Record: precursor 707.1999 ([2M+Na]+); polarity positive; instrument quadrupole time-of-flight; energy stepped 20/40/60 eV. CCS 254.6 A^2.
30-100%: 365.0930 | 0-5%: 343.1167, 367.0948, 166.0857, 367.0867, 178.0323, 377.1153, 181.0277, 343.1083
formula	C18H18N2O3S
precursor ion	C36H36N4NaO6S2+
fragments	365.0930 C18H18N2NaO3S+
groups	amide; benzene ring; thiophene
smiles	Cc1oc(-c2ccsc2)nc1COc1ccc(C(=O)N(C)C)cc1
